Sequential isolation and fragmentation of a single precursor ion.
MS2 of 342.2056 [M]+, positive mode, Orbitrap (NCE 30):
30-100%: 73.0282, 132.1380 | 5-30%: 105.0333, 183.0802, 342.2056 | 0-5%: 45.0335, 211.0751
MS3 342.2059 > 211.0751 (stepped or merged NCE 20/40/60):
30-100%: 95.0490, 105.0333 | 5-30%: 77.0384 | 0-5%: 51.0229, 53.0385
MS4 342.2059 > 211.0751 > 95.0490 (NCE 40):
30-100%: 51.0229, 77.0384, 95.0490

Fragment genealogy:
C21H28NO3+ -(C7H17NO)-> C14H11O2+
FORMULA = C21H28NO3+
SMILES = C(C)[N+](C)(CC)CCOC(=O)C(O)(c1ccccc1)c1ccccc1
NAME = Methylbenactyzium
